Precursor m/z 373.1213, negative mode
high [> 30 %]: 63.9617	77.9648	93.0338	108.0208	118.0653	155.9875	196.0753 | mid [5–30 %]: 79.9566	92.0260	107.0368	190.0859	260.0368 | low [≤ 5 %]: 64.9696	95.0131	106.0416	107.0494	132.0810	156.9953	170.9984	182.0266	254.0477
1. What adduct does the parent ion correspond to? [M-H]-
2. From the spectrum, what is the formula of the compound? C19H22N2O4S
3. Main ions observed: 190.0859 C11H12NO2-; 155.9875 C6H4O3S-; 118.0653 C8H8N-; 93.0338 C6H5O-; 92.0260 C6H4O-; 79.9566 O3S-; 77.9648 NO2S-; 63.9617 O2S-
4. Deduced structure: CC(NS(=O)(=O)c1ccc(OCC(=O)NC2CC2)cc1)c1ccccc1
5. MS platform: Orbitrap ID-X
6. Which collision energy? NCE 60
